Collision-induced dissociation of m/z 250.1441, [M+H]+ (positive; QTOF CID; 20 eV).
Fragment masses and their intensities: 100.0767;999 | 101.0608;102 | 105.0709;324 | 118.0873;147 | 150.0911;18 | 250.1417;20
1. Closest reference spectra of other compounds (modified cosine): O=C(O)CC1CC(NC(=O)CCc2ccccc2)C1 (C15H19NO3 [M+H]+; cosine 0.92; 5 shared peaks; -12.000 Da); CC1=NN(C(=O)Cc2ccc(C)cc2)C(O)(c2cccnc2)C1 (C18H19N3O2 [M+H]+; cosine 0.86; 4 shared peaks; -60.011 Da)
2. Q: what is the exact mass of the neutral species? 249.1365
3. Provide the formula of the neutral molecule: C14H19NO3
4. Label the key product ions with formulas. 118.0873 C5H12NO2+, 105.0709 C8H9+, 100.0767 C5H10NO+
5. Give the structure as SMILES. Cc1cccc(CC(=O)NC(C)CCC(=O)O)c1
6. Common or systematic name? 4-[2-(3-methylphenyl)acetamido]pentanoic acid
